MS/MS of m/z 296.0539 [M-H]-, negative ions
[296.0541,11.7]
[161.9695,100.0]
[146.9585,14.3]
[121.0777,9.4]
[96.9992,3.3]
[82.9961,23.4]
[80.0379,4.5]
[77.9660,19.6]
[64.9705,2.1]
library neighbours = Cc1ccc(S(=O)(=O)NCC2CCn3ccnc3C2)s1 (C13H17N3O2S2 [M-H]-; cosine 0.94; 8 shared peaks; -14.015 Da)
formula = C12H15N3O2S2
smiles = O=S(=O)(NCC1CCn2ccnc2C1)c1cccs1
name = N-({5H,6H,7H,8H-imidazo[1,2-a]pyridin-7-yl}methyl)thiophene-2-sulfonamide
instrument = Bruker timsTOF Pro 2
collision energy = 40 eV
ccs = 167.0
